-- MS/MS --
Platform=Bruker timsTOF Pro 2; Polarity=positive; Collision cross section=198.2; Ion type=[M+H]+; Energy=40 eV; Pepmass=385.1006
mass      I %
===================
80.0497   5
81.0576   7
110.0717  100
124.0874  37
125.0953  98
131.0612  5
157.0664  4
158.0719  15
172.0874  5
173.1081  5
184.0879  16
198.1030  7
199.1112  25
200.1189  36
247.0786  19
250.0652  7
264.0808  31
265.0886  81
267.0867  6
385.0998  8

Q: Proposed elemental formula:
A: C15H20N4O4S2
Q: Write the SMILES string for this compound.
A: c1c(C(C)C)n[nH]c1NS(=O)(=O)c1ccc(S(=O)(=O)NC2CC2)cc1
